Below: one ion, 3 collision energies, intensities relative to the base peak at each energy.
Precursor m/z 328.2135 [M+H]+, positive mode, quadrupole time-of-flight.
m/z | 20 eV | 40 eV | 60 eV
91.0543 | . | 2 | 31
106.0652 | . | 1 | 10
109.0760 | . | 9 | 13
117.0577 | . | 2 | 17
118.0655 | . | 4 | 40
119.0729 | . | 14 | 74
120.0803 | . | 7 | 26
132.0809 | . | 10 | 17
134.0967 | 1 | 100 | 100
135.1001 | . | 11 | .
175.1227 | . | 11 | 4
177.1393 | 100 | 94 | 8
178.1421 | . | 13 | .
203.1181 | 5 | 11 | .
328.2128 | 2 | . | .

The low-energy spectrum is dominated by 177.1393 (C11H17N2+), the high-energy spectrum by 134.0967 (C9H12N+).
Fragments: 203.1181 C12H15N2O+, 177.1393 C11H17N2+, 175.1227 C11H15N2+, 134.0967 C9H12N+, 132.0809 C9H10N+, 120.0803 C8H10N+, 119.0729 C8H9N+, 118.0655 C8H8N+
Formula: C18H25N5O
Smiles: Cc1ccccc1N1CCN(C(=O)NCCc2cnn(C)c2)CC1
